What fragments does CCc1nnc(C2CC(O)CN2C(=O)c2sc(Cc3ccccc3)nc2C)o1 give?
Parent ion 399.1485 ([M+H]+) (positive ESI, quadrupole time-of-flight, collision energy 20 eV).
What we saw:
216.049, 100 = C12H10NOS+; 399.150, 90 = C20H23N4O3S+;
234.059, 14; 301.102, 8 = C16H17N2O2S+;
68.050, 2 = C4H6N+
CCS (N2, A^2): 194.9
